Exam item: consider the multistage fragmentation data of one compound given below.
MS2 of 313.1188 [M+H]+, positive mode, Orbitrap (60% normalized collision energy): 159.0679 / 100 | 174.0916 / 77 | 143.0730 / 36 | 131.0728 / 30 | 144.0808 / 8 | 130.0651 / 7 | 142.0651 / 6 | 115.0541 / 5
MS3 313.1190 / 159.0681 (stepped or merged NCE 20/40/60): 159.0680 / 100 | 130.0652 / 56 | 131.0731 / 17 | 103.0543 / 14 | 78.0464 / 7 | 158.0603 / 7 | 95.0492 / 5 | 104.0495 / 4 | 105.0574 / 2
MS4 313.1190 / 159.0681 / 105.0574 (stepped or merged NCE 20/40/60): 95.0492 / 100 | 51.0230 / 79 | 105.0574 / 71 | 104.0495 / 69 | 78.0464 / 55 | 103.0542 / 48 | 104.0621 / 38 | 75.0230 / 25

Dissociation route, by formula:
C17H17N2O4+, minus C7H8NO3 gives C10H9NO+, minus C3H2O gives C7H7N+
Chemical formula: C17H16N2O4
Name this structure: Piromelatine
Molecular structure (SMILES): C(Cc1c[nH]c2ccc(OC)cc12)NC(=O)c1cc(=O)cco1
